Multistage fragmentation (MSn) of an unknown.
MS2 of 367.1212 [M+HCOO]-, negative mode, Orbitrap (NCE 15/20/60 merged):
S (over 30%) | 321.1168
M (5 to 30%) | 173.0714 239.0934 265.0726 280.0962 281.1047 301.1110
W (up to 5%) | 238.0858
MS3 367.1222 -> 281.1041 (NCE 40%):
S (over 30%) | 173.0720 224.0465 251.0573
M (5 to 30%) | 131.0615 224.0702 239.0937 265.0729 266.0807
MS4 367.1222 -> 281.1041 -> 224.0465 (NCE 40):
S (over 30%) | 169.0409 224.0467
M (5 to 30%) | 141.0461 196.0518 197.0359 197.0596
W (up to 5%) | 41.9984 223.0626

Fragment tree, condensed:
C16H17F2N4O4- -(CH4F2O2)-> C15H13N4O2- -(C3H7N)-> C12H6N3O2-
From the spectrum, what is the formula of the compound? C15H16F2N4O2
2D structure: CC(=O)Nc1cc(C(=O)Nc2cnn(C)c2C(F)F)ccc1C
